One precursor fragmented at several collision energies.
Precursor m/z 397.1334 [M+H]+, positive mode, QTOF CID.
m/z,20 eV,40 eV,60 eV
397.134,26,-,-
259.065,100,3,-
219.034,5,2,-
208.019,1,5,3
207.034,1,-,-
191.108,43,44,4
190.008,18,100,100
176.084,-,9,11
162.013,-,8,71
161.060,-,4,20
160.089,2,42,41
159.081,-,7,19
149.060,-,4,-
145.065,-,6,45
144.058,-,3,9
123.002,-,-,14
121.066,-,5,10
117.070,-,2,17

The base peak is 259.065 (C12H11N4OS+) when the collision energy is low and 190.008 (C8H4N3OS+) when it is high.
1. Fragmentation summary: 259.065 C12H11N4OS+; 191.108 C12H15O2+; 190.008 C8H4N3OS+; 162.013 C7H4N3S+; 161.060 C10H9O2+; 159.081 C11H11O+; 145.065 C10H9O+; 123.002 C5H3N2S+
2. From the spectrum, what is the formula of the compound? C20H20N4O3S
3. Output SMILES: COc1ccc(C2CCCN2C(=O)c2csc(-c3ncccn3)n2)cc1OC
